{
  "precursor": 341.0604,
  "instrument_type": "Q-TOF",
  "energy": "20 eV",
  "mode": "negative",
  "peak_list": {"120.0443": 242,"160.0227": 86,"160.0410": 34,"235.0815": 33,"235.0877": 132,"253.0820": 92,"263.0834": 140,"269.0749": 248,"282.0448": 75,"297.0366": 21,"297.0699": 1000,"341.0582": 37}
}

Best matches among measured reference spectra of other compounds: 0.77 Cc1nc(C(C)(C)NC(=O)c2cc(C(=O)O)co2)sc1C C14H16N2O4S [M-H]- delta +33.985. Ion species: [M-H]-. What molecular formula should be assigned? C17H14N2O4S. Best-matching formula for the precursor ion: C17H13N2O4S-. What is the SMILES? CC(NC(=O)c1cc(C(=O)O)co1)c1nc(-c2ccccc2)cs1.
